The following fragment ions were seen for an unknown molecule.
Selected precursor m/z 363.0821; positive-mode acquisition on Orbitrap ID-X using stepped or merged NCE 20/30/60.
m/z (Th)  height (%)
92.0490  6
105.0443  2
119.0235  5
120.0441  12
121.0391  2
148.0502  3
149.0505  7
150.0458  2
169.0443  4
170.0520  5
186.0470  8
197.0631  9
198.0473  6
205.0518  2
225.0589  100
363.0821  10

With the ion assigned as [M+H]+, the free molecule has mass 363.0821 - 1.0073 = 362.0748.
Elemental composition C17H13ClF2N4O (+0.6 ppm, RDBE 12), picked from 70 formulas within 5 ppm.
The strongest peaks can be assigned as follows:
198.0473 C8H6F2N3O+, loss of C9H8ClN
197.0631 C8H7F2N4+, loss of C9H7ClO
170.0520 C7H6F2N3+, loss of C10H8ClNO
The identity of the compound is FC(F)c1nnc2ccc(C(=O)N3CCC3c3ccc(Cl)cc3)cn12, formula C17H13ClF2N4O.
